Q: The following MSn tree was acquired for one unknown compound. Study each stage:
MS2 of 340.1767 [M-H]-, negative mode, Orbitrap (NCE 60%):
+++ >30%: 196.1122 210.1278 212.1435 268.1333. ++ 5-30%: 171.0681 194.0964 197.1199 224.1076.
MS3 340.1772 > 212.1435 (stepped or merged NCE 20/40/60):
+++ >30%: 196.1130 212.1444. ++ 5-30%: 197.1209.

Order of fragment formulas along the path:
C18H22N5O2- -(C3H4N4O2)-> C15H18N-
What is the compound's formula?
C18H23N5O2
Any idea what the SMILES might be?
N1C(C)=C(C(=O)OCC)C(c2ccc(C(C)(C)C)cc2)n2nnnc21
What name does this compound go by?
ethyl 7-(4-tert-butylphenyl)-5-methyl-4,7-dihydrotetraazolo[1,5-a]pyrimidine-6-carboxylate
